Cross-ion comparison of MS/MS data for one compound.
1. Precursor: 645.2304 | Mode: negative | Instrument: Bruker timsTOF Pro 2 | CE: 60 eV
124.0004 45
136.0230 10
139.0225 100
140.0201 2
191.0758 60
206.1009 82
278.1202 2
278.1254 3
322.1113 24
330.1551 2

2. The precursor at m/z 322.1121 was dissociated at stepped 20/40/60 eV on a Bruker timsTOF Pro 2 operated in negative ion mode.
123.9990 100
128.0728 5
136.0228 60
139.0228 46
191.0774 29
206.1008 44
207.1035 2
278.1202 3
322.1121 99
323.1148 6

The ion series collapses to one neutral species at 323.1188 from 645.2304 as [2M-H]-; 323.1194 from 322.1121 as [M-H]-.
- Elemental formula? C16H21NO4S
- Major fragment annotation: from the [2M-H]- precursor, 322.1113 C16H20NO4S-, 206.1009 C12H16NS-, 139.0225 C7H7OS-
- Structure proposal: CSc1ccc(OC(C)C(=O)N2CCCC(C(=O)O)C2)cc1
